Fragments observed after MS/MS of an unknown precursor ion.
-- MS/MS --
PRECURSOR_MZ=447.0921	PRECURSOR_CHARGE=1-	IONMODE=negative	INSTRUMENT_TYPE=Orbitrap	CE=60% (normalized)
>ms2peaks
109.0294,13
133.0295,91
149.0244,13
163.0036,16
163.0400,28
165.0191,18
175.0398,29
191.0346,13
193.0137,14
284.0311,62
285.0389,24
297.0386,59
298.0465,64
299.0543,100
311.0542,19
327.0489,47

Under [M-H]-, neutral M equals 447.0921 + 1.0073 = 448.0994 Da.
With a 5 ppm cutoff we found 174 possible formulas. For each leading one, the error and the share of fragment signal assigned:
C17H18FN8O2PS -0.3 ppm, 100%
C18H12N10O5 +0.4 ppm, 100%
C22H21FO7S +0.4 ppm, 100%
C21H20O11 -2.6 ppm, 100%
Tie-break: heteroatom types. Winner C21H20O11 (-2.6 ppm, RDBE 12); runner-up C18H12N10O5 needs more element kinds.
Working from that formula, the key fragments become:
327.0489 C17H11O7-, loss of C4H8O4
299.0543 C16H11O6-, loss of C5H8O5
298.0465 C16H10O6-, loss of C5H9O5
297.0386 C16H9O6-, loss of C5H10O5
285.0389 C15H9O6-, loss of an anhydrohexose (C6H10O5)
284.0311 C15H8O6-, loss of C6H11O5
175.0398 C10H7O3-, loss of C11H12O8
163.0400 C9H7O3-, loss of C12H12O8
133.0295 C8H5O2-, loss of C13H14O9
Fragment-to-structure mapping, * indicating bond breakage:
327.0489 *C(O)C(*)c1c(O)cc(O)c2c(=O)cc(-c3ccc(O)c(O)c3)oc12
299.0543 *C(*)c1c(O)cc(O)c2c(=O)cc(-c3ccc(O)c(O)c3)oc12
298.0465 *C(*)c1c(O)cc(O)c2c(=O)cc(-c3ccc(O)c(O)c3)oc12
297.0386 *C(*)c1c(O)cc(O)c2c(=O)cc(-c3ccc(O)c(O)c3)oc12
The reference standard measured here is Orientin, C21H20O11, O=c1cc(-c2ccc(O)c(O)c2)oc2c(C3OC(CO)C(O)C(O)C3O)c(O)cc(O)c12.
What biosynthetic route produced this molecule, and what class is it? Shikimates and Phenylpropanoids; Flavonoids; Flavones
